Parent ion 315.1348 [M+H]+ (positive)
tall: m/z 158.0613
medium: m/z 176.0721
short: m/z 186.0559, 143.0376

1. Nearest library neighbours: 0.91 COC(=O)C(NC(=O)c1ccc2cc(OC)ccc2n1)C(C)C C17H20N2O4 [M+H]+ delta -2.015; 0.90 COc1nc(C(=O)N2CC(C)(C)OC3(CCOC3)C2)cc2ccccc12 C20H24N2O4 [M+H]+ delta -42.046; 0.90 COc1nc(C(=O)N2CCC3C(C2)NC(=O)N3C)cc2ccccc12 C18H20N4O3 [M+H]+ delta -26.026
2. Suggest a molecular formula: C17H18N2O4
3. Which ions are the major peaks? 158.0613 C10H8NO+
4. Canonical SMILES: N1(C(=O)c2ccc3cc(OC)ccc3n2)CCCC(C(=O)O)C1
5. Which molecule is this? 1-(6-methoxyquinoline-2-carbonyl)piperidine-3-carboxylic acid
6. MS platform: Bruker timsTOF Pro 2
7. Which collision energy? 40 eV
8. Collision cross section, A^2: 170.1
